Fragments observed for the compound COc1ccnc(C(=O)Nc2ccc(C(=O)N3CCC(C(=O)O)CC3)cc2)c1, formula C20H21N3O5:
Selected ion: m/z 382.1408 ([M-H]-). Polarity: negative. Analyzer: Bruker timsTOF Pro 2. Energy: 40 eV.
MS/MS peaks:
94.028=73 <C5H4NO->;
197.072=37 <C12H9N2O->;
212.059=100;
255.075=20 <C14H11N2O3->;
262.097=14 <C16H12N3O->;
266.100=21;
267.073=15 <C15H11N2O3->;
294.100=20;
322.118=15 <C18H16N3O3->;
338.141=18;
338.153=14;
382.136=24 <C20H20N3O5->
Collision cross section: 235.4
